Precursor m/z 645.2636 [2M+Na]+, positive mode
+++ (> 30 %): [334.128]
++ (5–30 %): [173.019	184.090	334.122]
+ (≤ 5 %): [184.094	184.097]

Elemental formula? C15H21NO6. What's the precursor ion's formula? C30H42N2NaO12+. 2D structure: COc1cccc(C(=O)NCC2(OCCO)CCOC2)c1O. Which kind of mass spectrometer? Bruker timsTOF Pro 2. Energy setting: 40 eV. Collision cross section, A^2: 250.1.
